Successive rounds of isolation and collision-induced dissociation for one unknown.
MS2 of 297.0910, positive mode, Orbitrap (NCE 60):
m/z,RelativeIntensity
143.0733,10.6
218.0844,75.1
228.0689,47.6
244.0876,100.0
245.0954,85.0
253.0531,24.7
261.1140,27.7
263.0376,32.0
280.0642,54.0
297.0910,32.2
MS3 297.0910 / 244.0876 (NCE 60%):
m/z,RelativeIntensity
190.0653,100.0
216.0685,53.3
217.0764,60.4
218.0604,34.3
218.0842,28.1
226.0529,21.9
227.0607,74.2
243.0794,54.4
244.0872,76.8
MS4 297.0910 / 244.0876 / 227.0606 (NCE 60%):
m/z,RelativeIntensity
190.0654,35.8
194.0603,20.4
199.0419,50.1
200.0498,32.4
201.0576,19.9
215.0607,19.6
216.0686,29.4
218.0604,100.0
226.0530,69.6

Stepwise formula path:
C16H14ClN4+, minus ClH4N gives C16H10N3+, minus H3N gives C16H7N2+
Which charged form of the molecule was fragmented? [M+H]+. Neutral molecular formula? C16H13ClN4. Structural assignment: Nc1ccc(-c2cnc(N)c(-c3ccc(Cl)cc3)c2)cn1.
